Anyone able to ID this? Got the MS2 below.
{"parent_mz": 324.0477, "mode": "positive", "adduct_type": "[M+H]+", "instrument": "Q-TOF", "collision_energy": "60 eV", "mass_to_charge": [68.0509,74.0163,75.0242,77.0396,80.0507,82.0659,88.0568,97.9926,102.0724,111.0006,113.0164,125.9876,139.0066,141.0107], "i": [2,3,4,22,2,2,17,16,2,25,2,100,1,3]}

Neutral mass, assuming [M+H]+: 324.0477 - 1.0073 = 323.0404 Da.
Taking C12H15ClFNO4S from the 85 candidates at 10 ppm (+3.1 ppm error, RDBE 5).
Key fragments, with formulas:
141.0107 C7H6ClO+, loss of C5H10FNO3S
88.0568 C4H7FN+, loss of C8H9ClO4S
These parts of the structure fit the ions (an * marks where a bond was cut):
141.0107 *c1cc(OC)ccc1Cl
88.0568 *C1CC(F)CN1*
The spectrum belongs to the C12H15ClFNO4S compound c1c(OC)ccc(Cl)c1S(=O)(=O)N1CC(F)CC1CO.
